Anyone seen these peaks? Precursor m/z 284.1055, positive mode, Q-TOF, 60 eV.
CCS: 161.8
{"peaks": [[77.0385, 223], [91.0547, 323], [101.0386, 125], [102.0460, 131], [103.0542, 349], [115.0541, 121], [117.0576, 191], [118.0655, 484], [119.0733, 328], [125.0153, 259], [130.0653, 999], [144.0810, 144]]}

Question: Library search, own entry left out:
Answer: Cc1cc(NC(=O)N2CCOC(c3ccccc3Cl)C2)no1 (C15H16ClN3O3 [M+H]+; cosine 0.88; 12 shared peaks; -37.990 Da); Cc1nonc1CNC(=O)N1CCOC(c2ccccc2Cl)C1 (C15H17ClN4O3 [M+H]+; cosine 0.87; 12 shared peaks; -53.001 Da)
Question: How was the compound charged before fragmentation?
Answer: [M+H]+
Question: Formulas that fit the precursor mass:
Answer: C7H18ClN7OS (+0.1 ppm), C14H18ClNO3 (+2.5 ppm), C12H15ClFN5 (-6.3 ppm), C9H15F6NO2 (-8.7 ppm), C10H22NO4PS (-8.8 ppm); 31 CHNOPSFCl formulas within 10 ppm
Question: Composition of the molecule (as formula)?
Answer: C14H18ClNO3
Question: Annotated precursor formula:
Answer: C14H19ClNO3+
Question: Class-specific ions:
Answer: 125.0153 = chlorobenzyl; 91.0547 = benzyl/tropylium; 77.0385 = phenyl
Question: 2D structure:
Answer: O=C(O)CCCN1CCOC(c2ccccc2Cl)C1
